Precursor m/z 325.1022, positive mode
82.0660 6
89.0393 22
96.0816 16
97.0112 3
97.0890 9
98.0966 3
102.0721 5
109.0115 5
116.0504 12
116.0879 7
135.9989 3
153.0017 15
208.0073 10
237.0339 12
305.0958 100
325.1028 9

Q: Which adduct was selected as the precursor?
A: [M+H]+
Q: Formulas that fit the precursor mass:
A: C16H21O3PS (+0.1 ppm), C15H15ClF2N4 (-1.3 ppm), C15H17FN2O3S (+1.6 ppm), C8H14F2N8O2S (+6.4 ppm), C15H14F2N2O4 (+8.5 ppm); 75 CHNOPSFCl formulas within 10 ppm
Q: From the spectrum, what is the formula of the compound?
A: C15H17FN2O3S
Q: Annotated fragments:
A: 305.0958 C15H17N2O3S+, 208.0073 C9H6NO3S+, 116.0879 C6H11FN+, 97.0890 C6H11N+, 96.0816 C6H10N+
Q: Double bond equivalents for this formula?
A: 8
Q: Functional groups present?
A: sulfonamide; benzene ring; piperidine
Q: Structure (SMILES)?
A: C1CCN(S(=O)(=O)c2ccccc2-c2ccno2)CC1(C)F
Q: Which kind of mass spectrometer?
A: Bruker timsTOF Pro 2
Q: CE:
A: 20/40/60 eV combined
Q: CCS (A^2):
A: 161.2
